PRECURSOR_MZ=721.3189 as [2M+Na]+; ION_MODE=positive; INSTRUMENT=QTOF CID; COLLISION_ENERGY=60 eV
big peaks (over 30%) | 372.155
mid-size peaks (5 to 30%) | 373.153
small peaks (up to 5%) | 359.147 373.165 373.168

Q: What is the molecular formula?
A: C18H19N7O
